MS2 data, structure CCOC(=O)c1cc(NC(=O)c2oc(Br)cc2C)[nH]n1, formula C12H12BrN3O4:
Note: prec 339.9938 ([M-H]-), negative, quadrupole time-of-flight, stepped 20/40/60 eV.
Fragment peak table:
strong (>30%): 78.919 180.041 339.994
medium (5-30%): 108.021 152.010
weak (<5%): 232.073 260.068
